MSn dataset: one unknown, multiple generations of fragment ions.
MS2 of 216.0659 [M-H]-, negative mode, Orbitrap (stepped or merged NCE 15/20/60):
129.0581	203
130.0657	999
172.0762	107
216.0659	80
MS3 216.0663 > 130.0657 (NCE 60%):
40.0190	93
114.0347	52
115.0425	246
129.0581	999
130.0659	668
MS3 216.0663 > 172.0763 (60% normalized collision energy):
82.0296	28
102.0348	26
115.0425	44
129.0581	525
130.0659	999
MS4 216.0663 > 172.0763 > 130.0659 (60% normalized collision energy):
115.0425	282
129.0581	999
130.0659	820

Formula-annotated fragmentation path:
C12H10NO3- -(C3H2O3)-> C9H8N-
C12H10NO3- -(CO2)-> C11H10NO- -(C2H2O)-> C9H8N-
Question: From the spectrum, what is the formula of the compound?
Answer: C12H11NO3
Question: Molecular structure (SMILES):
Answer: Cc1ccccc1-c1noc(C)c1C(=O)O
